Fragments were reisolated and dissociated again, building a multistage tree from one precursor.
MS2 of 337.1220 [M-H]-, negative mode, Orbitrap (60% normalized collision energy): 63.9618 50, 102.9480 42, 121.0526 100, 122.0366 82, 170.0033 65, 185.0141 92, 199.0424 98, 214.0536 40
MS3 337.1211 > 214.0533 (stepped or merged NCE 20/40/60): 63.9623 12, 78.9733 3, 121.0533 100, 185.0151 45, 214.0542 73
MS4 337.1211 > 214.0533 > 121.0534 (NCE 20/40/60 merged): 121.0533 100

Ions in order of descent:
C16H21N2O4S- -(C7H9NO)-> C9H12NO3S- -(C2H5O2S)-> C7H7NO-
formula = C16H22N2O4S
smiles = CCOc1ccc(S(=O)(=O)NCC(O)c2cccn2C)cc1C
